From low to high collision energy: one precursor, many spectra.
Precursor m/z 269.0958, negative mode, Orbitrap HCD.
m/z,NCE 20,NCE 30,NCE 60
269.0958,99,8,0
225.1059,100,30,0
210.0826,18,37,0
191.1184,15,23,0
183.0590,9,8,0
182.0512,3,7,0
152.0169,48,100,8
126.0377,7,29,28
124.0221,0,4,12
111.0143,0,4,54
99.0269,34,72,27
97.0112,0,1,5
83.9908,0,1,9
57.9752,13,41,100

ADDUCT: [M-H]-
FRAGMENTS: 225.1059 C11H17N2OS-; 210.0826 C10H14N2OS-; 152.0169 C7H6NOS-; 126.0377 C6H8NS-; 124.0221 C6H6NS-; 111.0143 C5H5NS-
FORMULA: C12H18N2O3S
SMILES: CC(C)c1scnc1C(=O)N(CCC)CC(=O)O
